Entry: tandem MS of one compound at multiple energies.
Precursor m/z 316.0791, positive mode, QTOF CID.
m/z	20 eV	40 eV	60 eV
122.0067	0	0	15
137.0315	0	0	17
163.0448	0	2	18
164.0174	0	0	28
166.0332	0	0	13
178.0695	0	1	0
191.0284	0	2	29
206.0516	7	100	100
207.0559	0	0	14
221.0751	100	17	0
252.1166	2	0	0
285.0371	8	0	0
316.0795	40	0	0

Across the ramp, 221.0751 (C11H13N2OS+) is the base peak at the low end and 206.0516 (C10H10N2OS+) at the high end.
Adduct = [M+H]+
Fragments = 221.0751 C11H13N2OS+; 206.0516 C10H10N2OS+; 191.0284 C9H7N2OS+
Formula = C12H17N3O3S2
Smiles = CNS(=O)(=O)Cc1nc2sc(C(C)(C)C)cc2c(=O)[nH]1
